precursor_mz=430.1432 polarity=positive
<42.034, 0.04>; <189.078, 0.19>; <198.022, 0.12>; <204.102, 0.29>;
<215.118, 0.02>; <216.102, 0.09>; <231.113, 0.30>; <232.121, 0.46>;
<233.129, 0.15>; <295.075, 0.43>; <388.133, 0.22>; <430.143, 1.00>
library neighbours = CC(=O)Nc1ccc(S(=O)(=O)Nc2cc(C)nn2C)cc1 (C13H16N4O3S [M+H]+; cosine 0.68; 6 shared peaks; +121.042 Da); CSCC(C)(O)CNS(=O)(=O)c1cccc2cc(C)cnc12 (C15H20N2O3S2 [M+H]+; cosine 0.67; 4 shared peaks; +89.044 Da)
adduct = [M+H]+
neutral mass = 429.1358
formula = C21H23N3O5S
fragments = 232.121 C13H16N2O2+; 231.113 C13H15N2O2+; 204.102 C12H14NO2+
class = Benzenoids > Benzene and substituted derivatives
name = N-[4-({5-METHOXY-1-METHYL-2-OXO-1,2-DIHYDROSPIRO[INDOLE-3,3'-PYRROLIDIN]-1'-YL}SULFONYL)PHENYL]ACETAMIDE
smiles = COc1ccc2c(c1)C1(CCN(S(=O)(=O)c3ccc(NC(C)=O)cc3)C1)C(=O)N2C
instrument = Orbitrap ID-X
collision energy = 20% (normalized)
